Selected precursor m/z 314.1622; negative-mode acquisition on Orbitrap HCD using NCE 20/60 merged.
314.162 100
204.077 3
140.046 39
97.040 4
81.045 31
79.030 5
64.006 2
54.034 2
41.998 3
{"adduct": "[M-H]-", "formula": "C16H21N5O2", "diagnostic_ions": "41.998 = cyanate", "groups": "piperidine, pyrrolidine, pyrazole, pyrimidine", "smiles": "Cc1cnn(C2CC3CCC(C2)N3c2cc(=O)n(C)c(=O)[nH]2)c1"}
